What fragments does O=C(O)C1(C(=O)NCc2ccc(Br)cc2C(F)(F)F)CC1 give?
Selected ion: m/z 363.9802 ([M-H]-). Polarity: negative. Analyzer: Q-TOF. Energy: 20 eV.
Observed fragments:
78.919 ... 82 "Br-"; 211.952 ... 184 "C8H4BrFN-"; 233.993 ... 186
239.946 ... 37 "C9H4BrFNO-"; 240.064 ... 86 "C12H9F3NO-"; 251.982 ... 47
259.971 ... 38 "C12H7BrNO-"; 279.979 ... 464; 299.983 ... 310 "C12H9BrF2NO-"
319.990 ... 474 "C12H10BrF3NO-"; 363.980 ... 1000 "C13H10BrF3NO3-"
